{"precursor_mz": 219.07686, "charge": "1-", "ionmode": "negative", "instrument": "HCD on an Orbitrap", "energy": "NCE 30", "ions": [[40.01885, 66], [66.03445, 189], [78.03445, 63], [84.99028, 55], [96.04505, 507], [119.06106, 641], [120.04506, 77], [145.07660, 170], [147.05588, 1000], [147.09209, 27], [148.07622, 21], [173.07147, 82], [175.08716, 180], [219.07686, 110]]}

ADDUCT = [M-H]-
NEUTRAL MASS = 220.0848
PRECURSOR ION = C11H11N2O3-
FRAGMENTS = 175.08716 C10H11N2O-, 173.07147 C10H9N2O-, 147.05588 C8H7N2O-, 145.07660 C9H9N2-, 120.04506 C7H6NO-, 119.06106 C7H7N2-, 96.04505 C5H6NO-, 66.03445 C4H4N-
FORMULA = C11H12N2O3
GROUPS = carboxylic acid, amide, pyridine, pyrrolidine
SMILES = O=C(O)C1CCCN1C(=O)c1ccncc1
